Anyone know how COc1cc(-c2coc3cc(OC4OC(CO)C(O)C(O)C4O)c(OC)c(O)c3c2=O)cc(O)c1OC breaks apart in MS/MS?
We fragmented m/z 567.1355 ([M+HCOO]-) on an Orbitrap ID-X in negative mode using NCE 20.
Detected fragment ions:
359.0774	999	C18H15O8-
401.0887	34	C20H17O9-
521.1305	839	C24H25O13-
